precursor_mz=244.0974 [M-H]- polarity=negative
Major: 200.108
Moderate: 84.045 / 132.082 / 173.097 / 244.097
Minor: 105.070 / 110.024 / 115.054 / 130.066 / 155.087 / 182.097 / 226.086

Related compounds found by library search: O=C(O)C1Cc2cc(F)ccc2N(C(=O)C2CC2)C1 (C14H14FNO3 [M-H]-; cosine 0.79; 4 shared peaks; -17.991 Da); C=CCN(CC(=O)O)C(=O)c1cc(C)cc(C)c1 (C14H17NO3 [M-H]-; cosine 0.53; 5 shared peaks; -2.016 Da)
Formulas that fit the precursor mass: C12H17F2NS (-1.2 ppm), C9H16ClN5O (+1.4 ppm), C14H15NO3 (-2.1 ppm); 13 CHNOPSFCl formulas within 10 ppm
What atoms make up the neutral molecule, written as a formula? C14H15NO3
Give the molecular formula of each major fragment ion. 200.108 C13H14NO-; 173.097 C12H13O-; 132.082 C9H10N-; 105.070 C8H9-; 84.045 C4H6NO-
SMILES: O=C(O)C1CC1C(=O)NCC1Cc2ccccc21
Molecule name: 2-[({bicyclo[4.2.0]octa-1,3,5-trien-7-yl}methyl)carbamoyl]cyclopropane-1-carboxylic acid
Instrument: Bruker timsTOF Pro 2
CE: 20 eV
CCS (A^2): 170.1
